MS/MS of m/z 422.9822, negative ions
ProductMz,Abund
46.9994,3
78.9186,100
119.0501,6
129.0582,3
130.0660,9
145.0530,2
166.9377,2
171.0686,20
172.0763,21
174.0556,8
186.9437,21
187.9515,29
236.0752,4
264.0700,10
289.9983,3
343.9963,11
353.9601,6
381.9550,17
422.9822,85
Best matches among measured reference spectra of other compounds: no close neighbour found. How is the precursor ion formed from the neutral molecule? [M-H]-. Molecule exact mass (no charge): 423.9893. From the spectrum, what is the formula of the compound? C17H14BrFN2O3S. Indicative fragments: 78.9186 = bromide. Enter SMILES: Cc1noc(C)c1-c1ccc(S(=O)(=O)Nc2ccc(Br)cc2F)cc1. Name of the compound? N-(4-BROMO-2-FLUOROPHENYL)-4-(3,5-DIMETHYL-1,2-OXAZOL-4-YL)BENZENE-1-SULFONAMIDE. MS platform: Orbitrap ID-X. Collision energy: NCE 20/45/60 merged.
